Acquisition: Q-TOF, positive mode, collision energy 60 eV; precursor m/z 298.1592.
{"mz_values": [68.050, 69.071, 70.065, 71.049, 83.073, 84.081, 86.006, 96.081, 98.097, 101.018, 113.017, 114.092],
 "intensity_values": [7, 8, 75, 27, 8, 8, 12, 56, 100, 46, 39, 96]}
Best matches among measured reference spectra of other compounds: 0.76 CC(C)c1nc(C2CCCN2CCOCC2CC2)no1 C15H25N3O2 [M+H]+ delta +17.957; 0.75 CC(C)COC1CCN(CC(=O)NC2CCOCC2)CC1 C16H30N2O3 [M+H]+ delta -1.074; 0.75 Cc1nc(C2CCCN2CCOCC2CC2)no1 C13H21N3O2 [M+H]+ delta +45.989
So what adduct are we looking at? [M+H]+
Formula: C14H23N3O2S
Do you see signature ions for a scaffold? 84.081 = tetrahydropyridinium (piperidine type)
Structure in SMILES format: CC(C)COC1CCN(CC(=O)Nc2nccs2)CC1
